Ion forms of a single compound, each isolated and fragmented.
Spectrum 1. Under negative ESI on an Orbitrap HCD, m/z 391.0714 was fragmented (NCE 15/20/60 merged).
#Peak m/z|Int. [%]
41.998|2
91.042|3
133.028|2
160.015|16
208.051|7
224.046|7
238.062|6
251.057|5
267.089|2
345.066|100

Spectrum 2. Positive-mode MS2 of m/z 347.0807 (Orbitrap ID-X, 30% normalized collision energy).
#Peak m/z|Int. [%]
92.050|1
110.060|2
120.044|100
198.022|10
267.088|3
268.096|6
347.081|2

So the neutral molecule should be 346.0732 from 391.0714 as [M+HCOO]-; 346.0734 from 347.0807 as [M+H]+.
1. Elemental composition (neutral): C15H14N4O4S
2. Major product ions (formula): from the [M+HCOO]- precursor, 345.066 C15H13N4O4S-; 251.057 C13H7N4O2-; 238.062 C13H8N3O2-; 208.051 C12H6N3O-; 160.015 C7H2N3O2-
3. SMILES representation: Cc1noc2ncc(NC(=O)c3cccc(NS(C)(=O)=O)c3)cc12
